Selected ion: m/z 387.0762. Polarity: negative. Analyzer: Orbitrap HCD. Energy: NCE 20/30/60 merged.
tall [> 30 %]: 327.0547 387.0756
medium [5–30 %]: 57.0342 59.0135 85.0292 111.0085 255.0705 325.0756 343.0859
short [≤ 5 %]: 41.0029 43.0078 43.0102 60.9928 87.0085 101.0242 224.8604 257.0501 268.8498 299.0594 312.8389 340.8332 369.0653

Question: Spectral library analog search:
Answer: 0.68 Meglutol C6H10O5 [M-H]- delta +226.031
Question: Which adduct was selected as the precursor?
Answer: [M-H]-
Question: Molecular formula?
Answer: C18H22Cl2O5
Question: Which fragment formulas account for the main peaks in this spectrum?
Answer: 327.0547 C16H17Cl2O3-; 325.0756 C17H19Cl2O2-; 57.0342 C3H5O-
Question: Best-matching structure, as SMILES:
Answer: O=C(O)CC1(O)CC(CCCCCCc2ccc(Cl)cc2Cl)OC1=O
